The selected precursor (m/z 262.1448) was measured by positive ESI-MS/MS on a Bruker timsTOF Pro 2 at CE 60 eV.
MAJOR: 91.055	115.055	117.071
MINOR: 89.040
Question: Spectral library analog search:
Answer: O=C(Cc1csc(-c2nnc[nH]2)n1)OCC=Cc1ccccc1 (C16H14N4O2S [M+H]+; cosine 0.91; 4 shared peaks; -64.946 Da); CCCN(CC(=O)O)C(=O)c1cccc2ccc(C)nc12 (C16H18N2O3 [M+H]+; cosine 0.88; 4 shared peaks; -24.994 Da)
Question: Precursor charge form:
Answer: [M+H]+
Question: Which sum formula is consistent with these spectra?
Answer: C15H19NO3
Question: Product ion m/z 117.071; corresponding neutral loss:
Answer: C6H11NO3
Question: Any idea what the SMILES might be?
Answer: COC(=O)C(C)N(C)C(=O)C1CCc2ccccc21
